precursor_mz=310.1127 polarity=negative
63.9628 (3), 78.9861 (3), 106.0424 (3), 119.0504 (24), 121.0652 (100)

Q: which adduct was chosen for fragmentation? [M-H]-
Monoisotopic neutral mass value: 311.1191
Formula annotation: C15H21NO4S
Fragment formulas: 121.0652 C8H9O-; 119.0504 C8H7O-; 106.0424 C7H6O-; 63.9628 O2S-
What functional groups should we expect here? amide, sulfone, benzene ring
SMILES: Cc1ccc(OCCC(=O)NC2CCS(=O)(=O)C2)cc1C
Which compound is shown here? 3-(3,4-dimethylphenoxy)-N-(1,1-dioxo-1lambda6-thiolan-3-yl)propanamide
Instrument: Bruker timsTOF Pro 2
Collision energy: 60 eV
Collision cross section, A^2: 182.6
